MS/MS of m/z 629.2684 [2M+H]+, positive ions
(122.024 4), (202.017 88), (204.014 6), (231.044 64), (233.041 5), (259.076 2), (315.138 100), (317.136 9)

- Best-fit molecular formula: C14H22N2O4S
- Best-matching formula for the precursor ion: C28H45N4O8S2+
- What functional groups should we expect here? amide; sulfonamide; furan
- Assigned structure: CC1(C)CN(C(=O)c2ccc(CNS(C)(=O)=O)o2)C1(C)C
- Name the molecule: N-{[5-(2,2,3,3-tetramethylazetidine-1-carbonyl)furan-2-yl]methyl}methanesulfonamide
- Which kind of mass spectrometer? Bruker timsTOF Pro 2
- CE: 20/40/60 eV combined
- Collision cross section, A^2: 237.6
